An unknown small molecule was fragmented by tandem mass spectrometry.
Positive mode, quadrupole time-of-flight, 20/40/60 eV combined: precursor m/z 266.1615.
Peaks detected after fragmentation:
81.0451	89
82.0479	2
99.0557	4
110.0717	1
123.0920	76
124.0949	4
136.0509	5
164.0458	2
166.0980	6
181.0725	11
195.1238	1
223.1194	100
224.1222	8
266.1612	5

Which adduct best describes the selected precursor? [M+H]+
Formula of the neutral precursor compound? C12H19N5O2
Connectivity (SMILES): CC(C)n1ccc(CNC(=O)C2CN(C)C(=O)N2)n1
Assigned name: 1-methyl-2-oxo-N-{[1-(propan-2-yl)-1H-pyrazol-3-yl]methyl}imidazolidine-4-carboxamide
